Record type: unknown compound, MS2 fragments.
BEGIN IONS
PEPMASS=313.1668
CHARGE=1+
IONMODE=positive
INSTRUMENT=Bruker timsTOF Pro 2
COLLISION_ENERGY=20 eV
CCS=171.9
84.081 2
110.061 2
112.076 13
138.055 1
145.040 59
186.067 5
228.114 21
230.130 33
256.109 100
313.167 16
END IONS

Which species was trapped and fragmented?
[M+H]+
What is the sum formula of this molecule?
C17H20N4O2
SMILES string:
C=CCNC(=O)N1CCC(c2nc(-c3ccccc3)no2)CC1
